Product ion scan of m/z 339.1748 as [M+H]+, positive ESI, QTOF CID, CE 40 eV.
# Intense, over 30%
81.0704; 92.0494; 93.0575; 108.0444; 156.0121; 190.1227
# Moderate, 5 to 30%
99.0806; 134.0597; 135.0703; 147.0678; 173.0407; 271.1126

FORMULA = C17H26N2O3S
SMILES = CC(C)CCC(=O)Nc1ccc(S(=O)(=O)NC2CCCC2)cc1
NAME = N-[4-(cyclopentylsulfamoyl)phenyl]-4-methylpentanamide
